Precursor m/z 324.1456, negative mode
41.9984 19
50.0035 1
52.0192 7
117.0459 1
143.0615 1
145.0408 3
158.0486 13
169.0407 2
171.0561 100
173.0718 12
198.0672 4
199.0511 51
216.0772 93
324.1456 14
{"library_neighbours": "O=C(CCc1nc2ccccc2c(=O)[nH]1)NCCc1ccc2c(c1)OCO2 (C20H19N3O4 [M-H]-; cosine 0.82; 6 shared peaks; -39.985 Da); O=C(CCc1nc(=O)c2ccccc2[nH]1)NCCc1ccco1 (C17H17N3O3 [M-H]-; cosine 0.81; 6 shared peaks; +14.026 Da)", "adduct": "[M-H]-", "formula": "C17H19N5O2", "precursor_ion": "C17H18N5O2-", "fragments": "216.0772 C11H10N3O2-, 199.0511 C11H7N2O2-, 171.0561 C10H7N2O-", "diagnostic_ions": "41.9984 = cyanate", "smiles": "c1cccc2c(=O)nc(CCC(=O)NCc3c(C)n[nH]c3C)[nH]c12", "instrument": "Orbitrap ID-X, MSn scans merged into one pseudo-MS2", "collision_energy": "merged NCE 20/30/40/60"}
